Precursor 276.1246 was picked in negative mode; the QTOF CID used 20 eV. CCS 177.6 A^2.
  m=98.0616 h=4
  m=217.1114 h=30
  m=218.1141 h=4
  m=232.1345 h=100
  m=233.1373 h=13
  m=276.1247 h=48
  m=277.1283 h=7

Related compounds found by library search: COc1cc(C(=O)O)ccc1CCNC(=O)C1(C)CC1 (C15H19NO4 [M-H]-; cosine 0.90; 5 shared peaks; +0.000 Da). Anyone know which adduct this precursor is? [M-H]-. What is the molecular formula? C15H19NO4. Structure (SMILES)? C(CNC(=O)C1CCC1)c1ccc(C(=O)O)cc1OC. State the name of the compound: 4-[2-(cyclobutylformamido)ethyl]-3-methoxybenzoic acid.
